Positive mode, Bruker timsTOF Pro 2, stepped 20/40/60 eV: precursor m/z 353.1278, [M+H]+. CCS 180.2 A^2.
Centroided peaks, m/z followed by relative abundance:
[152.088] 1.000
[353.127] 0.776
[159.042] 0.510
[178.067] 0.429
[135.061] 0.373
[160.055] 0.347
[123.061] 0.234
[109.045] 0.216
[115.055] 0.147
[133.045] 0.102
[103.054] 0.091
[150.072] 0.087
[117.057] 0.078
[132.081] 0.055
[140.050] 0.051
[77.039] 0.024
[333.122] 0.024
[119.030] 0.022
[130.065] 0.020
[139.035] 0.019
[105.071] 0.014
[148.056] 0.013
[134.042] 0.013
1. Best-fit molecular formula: C18H16F4N2O
2. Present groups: urea; benzene ring; trifluoromethyl; aryl fluoride
3. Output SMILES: O=C(NCc1cccc(C(F)(F)F)c1)N1CCc2c(F)cccc2C1
